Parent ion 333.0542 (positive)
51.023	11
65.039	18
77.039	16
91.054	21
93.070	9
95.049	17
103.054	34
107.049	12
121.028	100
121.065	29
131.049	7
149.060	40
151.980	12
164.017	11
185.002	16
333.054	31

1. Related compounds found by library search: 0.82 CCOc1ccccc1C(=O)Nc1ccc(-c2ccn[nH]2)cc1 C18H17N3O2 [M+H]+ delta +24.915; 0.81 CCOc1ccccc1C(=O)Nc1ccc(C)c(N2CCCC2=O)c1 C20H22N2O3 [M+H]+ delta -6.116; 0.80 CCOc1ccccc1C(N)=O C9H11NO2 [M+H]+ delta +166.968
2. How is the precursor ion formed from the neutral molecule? [M+H]+
3. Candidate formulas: C14H18FO2PS2 (-0.2 ppm), C15H12N2O5S (+0.7 ppm), C14H10FN4O3P (-1.6 ppm), C14H14ClFO6 (+1.9 ppm), C20H9FO4 (-4.7 ppm); 56 CHNOPSFCl formulas within 5 ppm
4. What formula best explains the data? C15H12N2O5S
5. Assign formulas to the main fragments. 149.060 C9H9O2+, 121.065 C8H9O+, 121.028 C7H5O2+, 103.054 C8H7+, 91.054 C7H7+
6. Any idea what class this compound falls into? Organoheterocyclic compounds > Benzodioxanes > Benzo-1,4-dioxanes
7. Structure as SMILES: On1c(=O)c2sccc2n(CC2COc3ccccc3O2)c1=O
8. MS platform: Orbitrap ID-X, MSn scans merged into one pseudo-MS2
9. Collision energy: NCE 20/30/40/60 merged
